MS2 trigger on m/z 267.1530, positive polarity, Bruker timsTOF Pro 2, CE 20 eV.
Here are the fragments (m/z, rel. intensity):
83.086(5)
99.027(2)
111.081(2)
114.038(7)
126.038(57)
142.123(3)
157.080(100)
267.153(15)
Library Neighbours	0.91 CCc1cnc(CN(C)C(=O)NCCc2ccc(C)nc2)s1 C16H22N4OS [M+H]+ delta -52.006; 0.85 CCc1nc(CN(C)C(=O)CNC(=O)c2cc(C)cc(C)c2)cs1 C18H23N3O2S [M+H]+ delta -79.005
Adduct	[M+H]+
Neutral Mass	266.1453
Candidate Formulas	C14H22N2OS (+1.7 ppm), C13H24ClFO2 (+3.1 ppm), C16H23ClO (+7.4 ppm); 14 CHNOPSFCl formulas within 10 ppm
Formula	C14H22N2OS
Fragments	157.080 C7H13N2S+, 142.123 C8H16NO+, 126.038 C6H8NS+, 114.038 C5H8NS+, 83.086 C6H11+
Smiles	CCc1cnc(CN(C)C(=O)CC2CCCC2)s1
